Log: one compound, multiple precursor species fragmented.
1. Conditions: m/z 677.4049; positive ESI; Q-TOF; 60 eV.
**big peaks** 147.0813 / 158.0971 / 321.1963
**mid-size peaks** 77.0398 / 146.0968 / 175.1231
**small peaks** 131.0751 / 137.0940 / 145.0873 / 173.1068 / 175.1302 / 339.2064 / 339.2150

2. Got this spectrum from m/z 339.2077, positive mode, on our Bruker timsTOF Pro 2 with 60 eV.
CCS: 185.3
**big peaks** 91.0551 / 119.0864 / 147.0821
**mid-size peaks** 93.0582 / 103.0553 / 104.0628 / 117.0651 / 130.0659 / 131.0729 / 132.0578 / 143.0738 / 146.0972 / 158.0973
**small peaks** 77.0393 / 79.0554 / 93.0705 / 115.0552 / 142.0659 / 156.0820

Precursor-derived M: 338.1988 from 677.4049 as [2M+H]+; 338.2004 from 339.2077 as [M+H]+.
Q: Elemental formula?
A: C21H26N2O2
Q: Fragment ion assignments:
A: from the [2M+H]+ precursor, 321.1963 C21H25N2O+; 175.1231 C11H15N2+; 158.0971 C11H12N+; 147.0813 C10H11O+; 146.0968 C10H12N+
Q: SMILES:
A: C(=O)(c1ccc(C(C)C)cc1)N1CCC(O)(Cc2ccccn2)CC1
